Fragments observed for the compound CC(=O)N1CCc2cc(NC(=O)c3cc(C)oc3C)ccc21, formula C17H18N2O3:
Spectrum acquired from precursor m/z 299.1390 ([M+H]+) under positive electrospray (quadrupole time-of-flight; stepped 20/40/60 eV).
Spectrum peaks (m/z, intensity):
INTENSE (30-100%) at m/z 123.045 [C7H7O2+], 299.139 [C17H19N2O3+].
MODERATE (5-30%) at m/z 97.065 [C6H9O+], 133.077 [C8H9N2+], 175.087 [C10H11N2O+], 203.082 [C11H11N2O2+].
FAINT (0-5%) at m/z 81.034 [C5H5O+], 257.129 [C15H17N2O2+].
Collision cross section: 175.0
